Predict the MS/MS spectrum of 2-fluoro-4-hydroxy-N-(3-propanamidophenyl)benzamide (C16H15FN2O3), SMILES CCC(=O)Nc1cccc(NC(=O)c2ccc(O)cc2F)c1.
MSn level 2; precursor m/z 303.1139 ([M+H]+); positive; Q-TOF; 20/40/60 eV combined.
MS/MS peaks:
[83.0291, 18] C5H4F+|[109.0766, 36] C6H9N2+|[139.0196, 100] C7H4FO2+|[165.1029, 20]|[191.0819, 12] C10H11N2O2+|[247.0883, 14] C13H12FN2O2+|[285.1039, 18] C16H14FN2O2+|[303.1145, 68] C16H16FN2O3+
Collision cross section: 170.9
